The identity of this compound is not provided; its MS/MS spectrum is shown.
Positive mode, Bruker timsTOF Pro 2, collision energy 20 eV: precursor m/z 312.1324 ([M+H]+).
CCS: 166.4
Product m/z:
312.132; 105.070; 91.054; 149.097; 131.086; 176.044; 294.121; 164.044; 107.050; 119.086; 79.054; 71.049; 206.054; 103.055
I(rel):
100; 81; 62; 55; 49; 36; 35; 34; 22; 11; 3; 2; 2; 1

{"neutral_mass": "311.1245", "fragments": "294.121 C15H15F3N3+; 176.044 C6H5F3N3+; 164.044 C5H5F3N3+; 149.097 C10H13O+; 131.086 C10H11+; 119.086 C9H11+; 105.070 C8H9+; 91.054 C7H7+", "formula": "C15H16F3N3O", "smiles": "CC(c1ccccc1)C(CO)Nc1nccc(C(F)(F)F)n1"}
